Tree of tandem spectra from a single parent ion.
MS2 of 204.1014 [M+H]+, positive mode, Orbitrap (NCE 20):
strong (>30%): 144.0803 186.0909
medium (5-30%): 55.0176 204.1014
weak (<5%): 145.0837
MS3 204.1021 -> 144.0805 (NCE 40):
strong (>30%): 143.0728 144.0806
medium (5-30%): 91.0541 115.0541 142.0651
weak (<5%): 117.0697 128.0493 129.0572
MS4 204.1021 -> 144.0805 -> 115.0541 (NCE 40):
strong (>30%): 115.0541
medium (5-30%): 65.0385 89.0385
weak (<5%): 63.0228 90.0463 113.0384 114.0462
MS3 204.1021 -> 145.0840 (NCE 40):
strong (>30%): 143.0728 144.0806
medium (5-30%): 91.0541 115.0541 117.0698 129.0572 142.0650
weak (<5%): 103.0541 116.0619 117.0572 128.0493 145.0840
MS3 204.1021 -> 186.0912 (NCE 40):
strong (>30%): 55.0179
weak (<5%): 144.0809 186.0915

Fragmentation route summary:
C12H14NO2+ -(C2H4O2)-> C10H10N+ -(CH3N)-> C9H7+
C12H14NO2+ -(H2O)-> C12H12NO+
{"formula": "C12H13NO2", "smiles": "Cc1cccc2[nH]cc(CCC(=O)O)c12"}
